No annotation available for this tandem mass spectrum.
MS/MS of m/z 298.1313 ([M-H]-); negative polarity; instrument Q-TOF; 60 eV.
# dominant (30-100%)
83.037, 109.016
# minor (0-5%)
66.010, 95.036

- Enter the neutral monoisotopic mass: 299.1382
- Determine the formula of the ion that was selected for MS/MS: C15H16N5O2-
- Which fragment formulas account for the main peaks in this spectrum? 109.016 C3HN4O-; 83.037 C2H3N4-
- What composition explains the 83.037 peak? C2H3N4-
- What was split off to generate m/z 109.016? C12H15NO
- What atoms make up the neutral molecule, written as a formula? C15H17N5O2
- how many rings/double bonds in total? 10
- Propose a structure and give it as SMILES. Cc1ccc(CN2CC(C(=O)Nc3nnc[nH]3)CC2=O)cc1
